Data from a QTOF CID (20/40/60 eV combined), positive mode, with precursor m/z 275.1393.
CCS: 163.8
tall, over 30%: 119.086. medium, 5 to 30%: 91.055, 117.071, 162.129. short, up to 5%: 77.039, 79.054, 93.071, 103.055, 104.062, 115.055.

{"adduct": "[M+H]+", "formula": "C15H18N2O3", "smiles": "Cc1ccc(C)c(CN(C)Cc2nc(C(=O)O)co2)c1"}
